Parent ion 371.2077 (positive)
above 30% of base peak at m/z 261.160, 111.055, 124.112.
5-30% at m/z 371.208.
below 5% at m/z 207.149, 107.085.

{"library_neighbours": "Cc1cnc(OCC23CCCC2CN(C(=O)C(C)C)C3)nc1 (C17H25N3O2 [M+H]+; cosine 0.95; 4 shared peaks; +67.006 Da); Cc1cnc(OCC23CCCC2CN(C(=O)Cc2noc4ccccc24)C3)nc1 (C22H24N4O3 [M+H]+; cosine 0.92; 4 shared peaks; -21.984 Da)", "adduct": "[M+H]+", "candidate_formulas": "C20H26N4O3 (-0.2 ppm), C12H30N6O5S (+1.6 ppm), C13H32ClN6O2P (-2.3 ppm), C15H35ClN4S2 (+3.4 ppm); 27 CHNOPSFCl formulas within 5 ppm", "formula": "C20H26N4O3", "smiles": "Cc1cnc(OCC23CCCC2CN(C(=O)Cc2c(C)noc2C)C3)nc1", "instrument": "Orbitrap ID-X", "collision_energy": "NCE 20"}
